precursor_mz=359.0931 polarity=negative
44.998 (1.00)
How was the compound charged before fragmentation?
[M+HCOO]-
Which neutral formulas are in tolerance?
C14H14N6OS (-0.3 ppm), C10H17ClF2N4O3 (-2.6 ppm), C12H24FO2PS2 (+3.1 ppm), C11H12F2N6O3 (+3.2 ppm); 31 CHNOPSFCl formulas within 5 ppm
Predicted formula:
C14H14N6OS
Q: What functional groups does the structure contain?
amide; thiazole
Report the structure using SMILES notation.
O=C(c1sc(-n2cccc2)nc1C)N1CC(n2ccnn2)C1
Instrument:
Orbitrap ID-X
Collision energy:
NCE 15
